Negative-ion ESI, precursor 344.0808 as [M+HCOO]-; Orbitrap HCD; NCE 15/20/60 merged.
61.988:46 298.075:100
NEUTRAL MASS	299.0825
FORMULA	C16H14ClN3O
NEUTRAL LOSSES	CH2O2 (formic acid from the adduct) to 298.075
SMILES	c1(CNc2ccc(Cl)cc2C(=O)NC)ccc(C#N)cc1
